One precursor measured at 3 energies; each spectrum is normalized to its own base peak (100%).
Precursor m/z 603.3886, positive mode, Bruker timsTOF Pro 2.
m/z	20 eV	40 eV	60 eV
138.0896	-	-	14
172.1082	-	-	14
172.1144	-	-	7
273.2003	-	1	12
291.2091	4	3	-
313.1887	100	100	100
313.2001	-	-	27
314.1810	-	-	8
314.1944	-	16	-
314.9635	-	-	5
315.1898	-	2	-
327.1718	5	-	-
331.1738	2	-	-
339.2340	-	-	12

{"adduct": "[2M+Na]+", "fragments": "313.1887 C17H26N2NaO2+, 138.0896 C6H13NNaO+", "formula": "C17H26N2O2", "smiles": "Cc1cccc(C(C)CNC(=O)NCC2CCC(O)C2)c1"}
